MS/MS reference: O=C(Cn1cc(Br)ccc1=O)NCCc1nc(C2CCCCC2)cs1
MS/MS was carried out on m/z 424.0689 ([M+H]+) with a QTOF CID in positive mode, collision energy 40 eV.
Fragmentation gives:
+++ [>30%]	213.9504, 185.9557, 194.1008
++ [5-30%]	157.9606, 211.1275, 182.1006
